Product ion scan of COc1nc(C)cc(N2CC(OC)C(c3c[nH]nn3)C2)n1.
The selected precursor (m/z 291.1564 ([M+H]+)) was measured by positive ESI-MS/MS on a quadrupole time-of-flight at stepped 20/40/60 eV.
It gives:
291.157 999 C13H19N6O2+
263.151 162
231.125 33
190.097 52 C10H12N3O+
164.082 77 C8H10N3O+
152.082 100 C7H10N3O+
150.066 49 C7H8N3O+
140.082 63 C6H10N3O+
138.066 44 C6H8N3O+
124.065 56
123.056 124 C6H7N2O+
109.040 36 C5H5N2O+
92.050 42
82.029 33
81.045 36 C4H5N2+
CCS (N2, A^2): 167.5
